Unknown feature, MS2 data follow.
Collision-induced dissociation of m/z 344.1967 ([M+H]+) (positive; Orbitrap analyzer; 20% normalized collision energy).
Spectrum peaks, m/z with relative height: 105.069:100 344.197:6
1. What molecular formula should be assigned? C19H25N3O3
2. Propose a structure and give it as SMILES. Cc1ccc(CNC(=O)CN2C(=O)NC3(CCCCC3C)C2=O)cc1
